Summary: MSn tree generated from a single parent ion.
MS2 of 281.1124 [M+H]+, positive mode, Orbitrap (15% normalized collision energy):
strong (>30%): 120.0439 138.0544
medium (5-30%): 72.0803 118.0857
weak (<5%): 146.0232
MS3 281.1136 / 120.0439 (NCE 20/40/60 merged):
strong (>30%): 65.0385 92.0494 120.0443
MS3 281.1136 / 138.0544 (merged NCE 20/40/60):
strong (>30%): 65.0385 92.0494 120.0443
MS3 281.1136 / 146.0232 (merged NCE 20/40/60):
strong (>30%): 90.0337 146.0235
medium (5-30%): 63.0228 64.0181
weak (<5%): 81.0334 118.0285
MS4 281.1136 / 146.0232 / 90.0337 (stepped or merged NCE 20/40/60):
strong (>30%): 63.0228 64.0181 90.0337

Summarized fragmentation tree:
C13H17N2O5+, minus C6H11NO4 gives C7H6NO+
C13H17N2O5+, minus C6H9NO3 gives C7H8NO2+
C13H17N2O5+, minus C5H13NO3 gives C8H4NO2+, minus C2O2 gives C6H4N+
Question: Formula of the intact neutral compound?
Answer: C13H16N2O5
Question: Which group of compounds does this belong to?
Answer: Amino acids, peptides, and analogues
Question: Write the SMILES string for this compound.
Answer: CC(C)C(NC(=O)Nc1ccccc1C(=O)O)C(=O)O
